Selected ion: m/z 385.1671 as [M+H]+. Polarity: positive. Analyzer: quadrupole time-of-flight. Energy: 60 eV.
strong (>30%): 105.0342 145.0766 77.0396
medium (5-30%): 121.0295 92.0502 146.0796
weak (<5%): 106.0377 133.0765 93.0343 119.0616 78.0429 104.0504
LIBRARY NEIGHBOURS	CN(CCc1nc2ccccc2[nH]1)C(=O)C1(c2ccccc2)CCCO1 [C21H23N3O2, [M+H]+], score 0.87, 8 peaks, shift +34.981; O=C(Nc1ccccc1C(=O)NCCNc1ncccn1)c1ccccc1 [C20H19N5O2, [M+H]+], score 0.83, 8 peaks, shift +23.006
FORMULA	C23H20N4O2
DIAGNOSTIC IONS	105.0342 = benzoyl, 77.0396 = phenyl
SMILES	O=C(NCCc1nc2ccccc2[nH]1)c1ccc(NC(=O)c2ccccc2)cc1
